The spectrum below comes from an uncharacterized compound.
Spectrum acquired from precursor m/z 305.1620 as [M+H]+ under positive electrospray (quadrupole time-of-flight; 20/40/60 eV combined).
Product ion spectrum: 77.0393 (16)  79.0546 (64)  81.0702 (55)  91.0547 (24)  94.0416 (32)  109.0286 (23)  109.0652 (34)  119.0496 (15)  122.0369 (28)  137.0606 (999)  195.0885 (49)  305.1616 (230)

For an [M+H]+ ion, the uncharged species has mass 305.1620 - 1.0073 = 304.1547 Da.
Against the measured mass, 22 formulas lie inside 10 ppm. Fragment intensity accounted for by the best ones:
C12H21FN4O4 +0.1 ppm, 99%
C15H20N4O3 +3.9 ppm, 100%
C9H21N8O2P +7.3 ppm, 100%
Coverage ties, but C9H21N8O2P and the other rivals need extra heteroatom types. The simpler C15H20N4O3 is right (+3.9 ppm; RDBE 8).
Fragment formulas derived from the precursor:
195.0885 C8H11N4O2+, loss of C7H10O
137.0606 C8H9O2+, loss of C7H12N4O
109.0652 C7H9O+, loss of C8H12N4O2
81.0702 C6H9+, loss of C9H12N4O3
79.0546 C6H7+, loss of C9H14N4O3
So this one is 5-{1-[2-(propan-2-yl)furan-3-carbonyl]piperidin-3-yl}-1,3,4-oxadiazol-2-amine, C15H20N4O3, with SMILES CC(C)c1occc1C(=O)N1CCCC(c2nnc(N)o2)C1.
